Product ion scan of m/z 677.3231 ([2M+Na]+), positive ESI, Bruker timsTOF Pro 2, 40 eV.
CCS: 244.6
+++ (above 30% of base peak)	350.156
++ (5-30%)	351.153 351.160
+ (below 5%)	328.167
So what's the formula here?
C15H20F3N5
Key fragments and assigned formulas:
350.156 C15H20F3N5Na+
